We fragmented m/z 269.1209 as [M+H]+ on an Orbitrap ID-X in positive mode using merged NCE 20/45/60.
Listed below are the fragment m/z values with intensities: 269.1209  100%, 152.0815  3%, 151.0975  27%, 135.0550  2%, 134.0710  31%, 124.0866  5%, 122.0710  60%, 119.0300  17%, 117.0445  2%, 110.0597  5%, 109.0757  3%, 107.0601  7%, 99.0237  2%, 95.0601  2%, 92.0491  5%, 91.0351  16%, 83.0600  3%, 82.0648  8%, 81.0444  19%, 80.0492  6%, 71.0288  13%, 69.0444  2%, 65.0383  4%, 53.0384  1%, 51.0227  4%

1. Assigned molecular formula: C12H14F2N4O
2. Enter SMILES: Nc1ncc2c(n1)CCN(C(=O)C1CC1C(F)F)C2
